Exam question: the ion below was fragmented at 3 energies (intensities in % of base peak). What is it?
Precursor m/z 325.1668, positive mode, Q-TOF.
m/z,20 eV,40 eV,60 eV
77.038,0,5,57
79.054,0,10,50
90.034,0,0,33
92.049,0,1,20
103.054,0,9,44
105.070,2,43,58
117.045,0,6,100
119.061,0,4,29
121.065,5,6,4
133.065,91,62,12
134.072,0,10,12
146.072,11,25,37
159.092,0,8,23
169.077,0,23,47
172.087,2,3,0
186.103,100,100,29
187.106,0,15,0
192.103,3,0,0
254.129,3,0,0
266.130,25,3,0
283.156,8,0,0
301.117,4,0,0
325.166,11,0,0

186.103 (C11H12N3+) dominates at low energy and 117.045 (C7H5N2+) at high energy.
In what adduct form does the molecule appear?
[M+H]+
What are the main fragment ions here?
266.130 C16H16N3O+, 186.103 C11H12N3+, 169.077 C11H9N2+, 159.092 C10H11N2+, 146.072 C8H8N3+, 134.072 C7H8N3+, 133.065 C9H9O+, 119.061 C7H7N2+
Formula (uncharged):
C18H20N4O2
Resolved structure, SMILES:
CC(=O)NCc1ccc(C2CCCN2c2nc(C)ccc2C#N)o1
State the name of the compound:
N-({5-[1-(3-cyano-6-methylpyridin-2-yl)pyrrolidin-2-yl]furan-2-yl}methyl)acetamide
